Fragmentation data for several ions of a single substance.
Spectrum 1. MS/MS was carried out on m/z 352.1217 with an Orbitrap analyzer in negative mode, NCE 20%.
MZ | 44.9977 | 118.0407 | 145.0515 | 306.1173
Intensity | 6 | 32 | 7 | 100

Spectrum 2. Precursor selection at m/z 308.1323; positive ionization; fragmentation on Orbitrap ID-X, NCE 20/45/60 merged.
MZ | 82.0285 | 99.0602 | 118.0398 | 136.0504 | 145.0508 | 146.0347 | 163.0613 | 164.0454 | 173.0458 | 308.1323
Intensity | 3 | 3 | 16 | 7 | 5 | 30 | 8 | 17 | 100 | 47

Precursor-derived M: 307.1235 from 352.1217 as [M+HCOO]-; 307.1250 from 308.1323 as [M+H]+.
{"formula": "C14H15F2N5O", "fragments": "from the [M+H]+ precursor, 173.0458 C8H5N4O+, 145.0508 C7H5N4+, 99.0602 C6H8F+, 82.0285 C4H4NO+", "smiles": "O=C(NC1CCC(F)(F)CC1)c1cccnc1-n1cncn1"}
